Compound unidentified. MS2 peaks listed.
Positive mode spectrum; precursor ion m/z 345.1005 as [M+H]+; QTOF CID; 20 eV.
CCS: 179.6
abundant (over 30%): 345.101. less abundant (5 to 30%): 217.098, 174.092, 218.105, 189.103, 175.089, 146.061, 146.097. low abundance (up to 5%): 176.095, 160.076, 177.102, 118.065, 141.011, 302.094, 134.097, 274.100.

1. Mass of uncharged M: 344.0928
2. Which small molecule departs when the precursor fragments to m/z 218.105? C6H4ClO
3. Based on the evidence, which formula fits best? C18H17ClN2O3
4. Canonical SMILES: NC(=O)c1cccc2c1CCCN2C(=O)COc1ccccc1Cl
